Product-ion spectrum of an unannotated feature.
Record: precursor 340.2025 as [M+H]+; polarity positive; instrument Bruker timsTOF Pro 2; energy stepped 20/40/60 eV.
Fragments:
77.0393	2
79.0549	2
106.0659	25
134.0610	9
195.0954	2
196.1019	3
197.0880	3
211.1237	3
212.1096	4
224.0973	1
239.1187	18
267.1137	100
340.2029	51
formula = C20H25N3O2
smiles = Cc1ccc(CC(=O)Nc2ccc(C)c(C(=O)N(C)C(C)C)c2)cn1
